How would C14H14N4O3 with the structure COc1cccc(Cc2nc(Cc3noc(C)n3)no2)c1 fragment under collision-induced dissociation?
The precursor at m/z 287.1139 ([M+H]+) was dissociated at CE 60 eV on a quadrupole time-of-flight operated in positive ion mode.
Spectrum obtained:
mz_array <- c(65.0396, 77.0396, 78.0476, 89.0387, 91.0548, 93.0706, 106.0423, 115.0535, 119.0621, 121.0656, 132.0439)
intensity_array <- c(0.09, 0.29, 0.32, 0.03, 1.00, 0.03, 0.13, 0.03, 0.02, 0.47, 0.02)
label <- c("C5H5+", "C6H5+", "C6H6+", "C7H5+", "C7H7+", "C7H9+", NA, NA, NA, "C8H9O+", NA)
